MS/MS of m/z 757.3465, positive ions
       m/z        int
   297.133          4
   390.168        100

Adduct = [2M+Na]+
Neutral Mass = 367.1784
Formula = C22H25NO4
Fragments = 390.168 C22H25NNaO4+
Instrument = Bruker timsTOF Pro 2
Collision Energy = 20/40/60 eV combined
Ccs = 280.1
